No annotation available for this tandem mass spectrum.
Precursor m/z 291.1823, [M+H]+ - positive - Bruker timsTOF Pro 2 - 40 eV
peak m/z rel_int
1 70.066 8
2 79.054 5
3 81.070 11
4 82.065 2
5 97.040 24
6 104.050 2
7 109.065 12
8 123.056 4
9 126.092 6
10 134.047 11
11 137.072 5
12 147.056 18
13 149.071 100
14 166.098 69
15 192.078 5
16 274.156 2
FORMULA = C15H22N4O2
SMILES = NC1CCCC1CC(=O)N1CCCC1c1ccc(O)nn1
NAME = rac-2-[(1R,2S)-2-aminocyclopentyl]-1-[2-(6-hydroxypyridazin-3-yl)pyrrolidin-1-yl]ethan-1-one
